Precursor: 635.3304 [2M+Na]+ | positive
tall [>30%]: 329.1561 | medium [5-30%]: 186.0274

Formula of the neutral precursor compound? C15H22N4O3
Which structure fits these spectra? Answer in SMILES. CC(C)CC1COCCN1C(=O)Nc1ccc(C(N)=O)nc1
Instrument: Bruker timsTOF Pro 2
Collision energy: stepped 20/40/60 eV
CCS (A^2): 249.2
